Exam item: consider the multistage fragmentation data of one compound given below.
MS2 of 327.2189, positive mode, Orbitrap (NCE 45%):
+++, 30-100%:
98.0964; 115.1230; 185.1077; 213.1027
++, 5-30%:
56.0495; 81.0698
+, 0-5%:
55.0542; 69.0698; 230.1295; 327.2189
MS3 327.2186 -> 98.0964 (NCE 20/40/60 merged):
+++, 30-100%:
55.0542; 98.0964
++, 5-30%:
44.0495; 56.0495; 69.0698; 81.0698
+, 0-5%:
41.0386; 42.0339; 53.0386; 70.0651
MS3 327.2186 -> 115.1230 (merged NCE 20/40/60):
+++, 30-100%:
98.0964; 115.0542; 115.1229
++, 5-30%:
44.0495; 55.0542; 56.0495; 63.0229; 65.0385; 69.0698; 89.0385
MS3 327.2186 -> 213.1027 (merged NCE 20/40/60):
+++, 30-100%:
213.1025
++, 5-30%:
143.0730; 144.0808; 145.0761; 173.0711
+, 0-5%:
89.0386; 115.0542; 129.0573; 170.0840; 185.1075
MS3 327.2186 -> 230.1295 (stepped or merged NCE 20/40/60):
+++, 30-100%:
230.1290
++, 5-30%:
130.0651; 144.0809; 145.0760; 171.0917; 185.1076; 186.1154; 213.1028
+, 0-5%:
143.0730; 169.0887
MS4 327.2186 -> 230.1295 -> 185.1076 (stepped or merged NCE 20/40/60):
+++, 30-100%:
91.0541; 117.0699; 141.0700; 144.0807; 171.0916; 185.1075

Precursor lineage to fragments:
C19H27N4O+ -(C13H15N3O)-> C6H12N+
C19H27N4O+ -(C13H12N2O)-> C6H15N2+
C19H27N4O+ -(C6H14N2)-> C13H13N2O+
C19H27N4O+ -(C6H11N)-> C13H16N3O+ -(CH3NO)-> C12H13N2+
Question: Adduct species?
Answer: [M+H]+
Question: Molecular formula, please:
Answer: C19H26N4O
Question: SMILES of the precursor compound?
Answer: c1cc(CC(=O)N2CC(CN)CC2C)ccc1-n1nc(C)cc1C
